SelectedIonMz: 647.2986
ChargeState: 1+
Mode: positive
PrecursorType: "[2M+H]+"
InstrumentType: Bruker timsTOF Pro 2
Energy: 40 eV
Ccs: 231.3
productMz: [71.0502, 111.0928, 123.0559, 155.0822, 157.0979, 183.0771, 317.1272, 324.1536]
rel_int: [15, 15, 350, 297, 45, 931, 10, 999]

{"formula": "C13H20F3N3O3", "fragments": "157.0979 C7H13N2O2+, 123.0559 C6H7N2O+", "groups": "lactam; urea; piperidine; morpholine; trifluoromethyl", "smiles": "CC(C)C(NC(=O)N1CCC2OCC(=O)NC2C1)C(F)(F)F"}
